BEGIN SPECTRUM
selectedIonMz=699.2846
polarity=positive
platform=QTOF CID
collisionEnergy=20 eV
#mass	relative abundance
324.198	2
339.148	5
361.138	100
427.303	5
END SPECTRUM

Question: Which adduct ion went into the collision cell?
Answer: [2M+Na]+
Question: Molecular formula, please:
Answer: C17H18N6O2
